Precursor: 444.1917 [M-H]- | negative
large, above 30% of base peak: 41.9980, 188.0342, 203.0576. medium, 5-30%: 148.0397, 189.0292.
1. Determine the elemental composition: C26H27N3O4
2. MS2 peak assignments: 203.0576 C11H9NO3-, 148.0397 C8H6NO2-, 41.9980 CNO-
3. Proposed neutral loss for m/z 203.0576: C15H17N2O
4. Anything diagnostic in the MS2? 41.9980 = cyanate
5. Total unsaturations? 15
6. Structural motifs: lactam; methoxy; urea; benzene ring
7. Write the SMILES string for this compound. COc1ccc(N2CC(NC(=O)NC(c3ccccc3)c3ccccc3)CC2=O)cc1OC
8. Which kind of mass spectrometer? Orbitrap ID-X
9. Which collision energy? 60% (normalized)
